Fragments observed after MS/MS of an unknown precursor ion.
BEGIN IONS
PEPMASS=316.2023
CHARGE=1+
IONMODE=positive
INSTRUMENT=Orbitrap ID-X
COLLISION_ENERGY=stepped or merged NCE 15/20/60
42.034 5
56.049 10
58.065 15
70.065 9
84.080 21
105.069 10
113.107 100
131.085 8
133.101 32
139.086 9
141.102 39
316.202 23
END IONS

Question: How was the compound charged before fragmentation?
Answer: [M+H]+
Question: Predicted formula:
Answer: C18H25N3O2
Question: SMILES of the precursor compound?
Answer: c1(C)cccc(C)c1CCNC(=O)N1CCN(C2CC2)C(=O)C1
